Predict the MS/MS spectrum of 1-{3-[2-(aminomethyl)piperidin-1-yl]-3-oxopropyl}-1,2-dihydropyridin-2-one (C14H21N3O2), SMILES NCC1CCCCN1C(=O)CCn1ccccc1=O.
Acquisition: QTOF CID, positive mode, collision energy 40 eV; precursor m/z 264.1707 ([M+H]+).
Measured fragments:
- big peaks (> 30 %): 98.0971, 152.1078
- mid-size peaks (5–30 %): 81.0706, 96.0448, 169.1342
- small peaks (≤ 5 %): 79.0559
CCS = 155.5
